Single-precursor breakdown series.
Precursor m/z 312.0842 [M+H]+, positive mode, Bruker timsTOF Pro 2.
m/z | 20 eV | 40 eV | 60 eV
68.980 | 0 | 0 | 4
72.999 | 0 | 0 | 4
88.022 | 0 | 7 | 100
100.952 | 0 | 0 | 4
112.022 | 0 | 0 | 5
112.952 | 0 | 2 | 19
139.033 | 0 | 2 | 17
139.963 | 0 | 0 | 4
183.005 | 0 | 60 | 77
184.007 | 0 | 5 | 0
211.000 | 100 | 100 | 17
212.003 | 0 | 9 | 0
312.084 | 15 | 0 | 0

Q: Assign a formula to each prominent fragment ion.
211.000 C8H7N2OS2+; 183.005 C7H7N2S2+
Give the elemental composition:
C13H17N3O2S2
Predicted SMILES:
CN(C)c1nc2sc(C(=O)NC3CCCOC3)cc2s1
